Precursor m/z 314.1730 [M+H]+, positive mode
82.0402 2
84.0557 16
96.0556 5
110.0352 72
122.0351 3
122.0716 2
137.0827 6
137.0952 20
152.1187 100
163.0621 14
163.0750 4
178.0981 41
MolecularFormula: C15H19N7O. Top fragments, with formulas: 178.0981 C9H12N3O+; 152.1187 C8H14N3+; 110.0352 C4H4N3O+. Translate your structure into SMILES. CC(C)(C)c1ccc(NC(=O)Nc2ccn(CCC#N)n2)nn1. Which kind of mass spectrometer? Bruker timsTOF Pro 2. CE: 40 eV. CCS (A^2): 177.3.
